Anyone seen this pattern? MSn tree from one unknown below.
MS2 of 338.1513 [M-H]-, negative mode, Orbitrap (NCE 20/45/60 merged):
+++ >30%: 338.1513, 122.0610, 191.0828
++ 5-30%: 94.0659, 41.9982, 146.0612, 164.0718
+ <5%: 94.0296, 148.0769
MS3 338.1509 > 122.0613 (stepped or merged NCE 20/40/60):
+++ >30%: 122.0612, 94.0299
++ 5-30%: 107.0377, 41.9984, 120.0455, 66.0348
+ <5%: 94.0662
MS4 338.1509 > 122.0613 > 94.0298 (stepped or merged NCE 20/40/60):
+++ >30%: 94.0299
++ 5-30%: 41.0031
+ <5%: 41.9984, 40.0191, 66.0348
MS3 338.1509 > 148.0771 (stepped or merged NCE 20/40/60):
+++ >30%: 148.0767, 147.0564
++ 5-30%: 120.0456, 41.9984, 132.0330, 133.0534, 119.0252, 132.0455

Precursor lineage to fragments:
C19H20N3O3- -(C12H12N2O2)-> C7H8NO- -(C2H4)-> C5H4NO-
C19H20N3O3- -(C10H10N2O2)-> C9H10NO-
formula	C19H21N3O3
smiles	CCc1cc(C(=O)N2CCN(C(=O)c3ccccc3)CC2)cc(=O)[nH]1
